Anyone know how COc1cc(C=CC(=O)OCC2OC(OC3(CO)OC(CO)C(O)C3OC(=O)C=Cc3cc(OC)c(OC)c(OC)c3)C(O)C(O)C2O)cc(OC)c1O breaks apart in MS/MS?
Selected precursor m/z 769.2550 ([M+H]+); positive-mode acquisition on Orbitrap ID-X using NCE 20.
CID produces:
abundant: [207.065 [C11H11O4+], 221.081 [C12H13O4+]]
less abundant: [383.133 [C18H23O9+], 369.117 [C17H21O9+]]
low abundance: [175.039 [C10H7O3+]]
